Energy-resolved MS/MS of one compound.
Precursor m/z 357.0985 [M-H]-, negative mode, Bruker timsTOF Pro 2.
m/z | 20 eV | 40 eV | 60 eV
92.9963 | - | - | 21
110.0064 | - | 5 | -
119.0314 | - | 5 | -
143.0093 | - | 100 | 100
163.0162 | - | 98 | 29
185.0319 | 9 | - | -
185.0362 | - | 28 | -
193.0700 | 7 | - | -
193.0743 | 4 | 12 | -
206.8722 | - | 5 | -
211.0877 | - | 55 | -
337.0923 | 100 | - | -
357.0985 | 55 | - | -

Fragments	337.0923 C15H12F3N4O2-, 193.0743 C8H9N4O2-, 163.0162 C7H3F4-
Formula	C15H14F4N4O2
Smiles	O=C(NCC1CCOC1c1ncn[nH]1)c1cc(C(F)(F)F)ccc1F
